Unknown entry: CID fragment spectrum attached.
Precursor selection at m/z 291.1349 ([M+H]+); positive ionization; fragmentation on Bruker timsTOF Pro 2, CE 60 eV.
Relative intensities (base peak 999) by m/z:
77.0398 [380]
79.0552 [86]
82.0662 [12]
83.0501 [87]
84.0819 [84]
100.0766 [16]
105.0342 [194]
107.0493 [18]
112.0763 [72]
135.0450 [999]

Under [M+H]+, neutral M equals 291.1349 - 1.0073 = 290.1276 Da.
30 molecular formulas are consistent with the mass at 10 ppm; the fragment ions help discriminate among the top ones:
C8H18N8O2S +1.0 ppm, 100%
C15H18N2O4 +3.3 ppm, 100%
C13H15FN6O -5.2 ppm, 100%
C15H19ClN4 -7.6 ppm, 100%
Fragments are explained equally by C15H18N2O4 and C15H19ClN4; identified formula C15H18N2O4 (+3.3 ppm, RDBE 8).
Formulas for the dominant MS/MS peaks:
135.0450 C8H7O2+, loss of C7H12N2O2; methylenedioxybenzyl or methoxybenzoyl
112.0763 C6H10NO+, loss of C9H9NO3
105.0342 C7H5O+, loss of C8H14N2O3
84.0819 C5H10N+, loss of C10H9NO4
83.0501 C5H7O+, loss of C10H12N2O3
79.0552 C6H7+, loss of C9H12N2O4
77.0398 C6H5+, loss of C9H14N2O4; phenyl
Fragment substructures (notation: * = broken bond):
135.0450 *Cc1ccc2c(c1)OCO2
84.0819 *C1CN(*)CC1C
It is (3S,4S)-1-[2-(1,3-dioxaindan-5-yl)acetyl]-4-methylpyrrolidine-3-carboxamide, C15H18N2O4; SMILES string CC1CN(C(=O)Cc2ccc3c(c2)OCO3)CC1C(N)=O.
